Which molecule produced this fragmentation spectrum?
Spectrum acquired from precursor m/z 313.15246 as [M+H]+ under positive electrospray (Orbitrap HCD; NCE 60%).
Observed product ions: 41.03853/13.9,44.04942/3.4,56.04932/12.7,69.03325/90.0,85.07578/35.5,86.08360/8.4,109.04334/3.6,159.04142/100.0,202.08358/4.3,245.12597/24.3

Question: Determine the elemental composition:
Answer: C16H19F3N2O
Question: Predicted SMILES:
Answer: O=C(C1CC1)N1CCN(Cc2ccc(C(F)(F)F)cc2)CC1
